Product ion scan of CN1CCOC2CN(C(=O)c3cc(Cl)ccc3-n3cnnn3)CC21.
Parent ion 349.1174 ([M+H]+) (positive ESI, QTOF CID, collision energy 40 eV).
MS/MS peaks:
ions = [(179.0017, 100), (123.9954, 35, "C6H3ClN+"), (246.0437, 21), (220.0277, 20), (185.0593, 17), (151.0063, 15), (211.0746, 7), (208.0282, 6), (203.0379, 6, "C11H8ClN2+"), (166.0067, 5, "C8H5ClNO+"), (126.0920, 5, "C7H12NO+"), (154.0057, 5, "C7H5ClNO+"), (86.0610, 4, "C4H8NO+"), (93.0453, 4, "C5H5N2+"), (143.1186, 4, "C7H15N2O+"), (234.0435, 4), (82.0664, 3, "C5H8N+"), (97.0763, 3, "C5H9N2+"), (112.0759, 3, "C6H10NO+"), (181.0169, 2)]
Ion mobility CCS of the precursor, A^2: 179.6
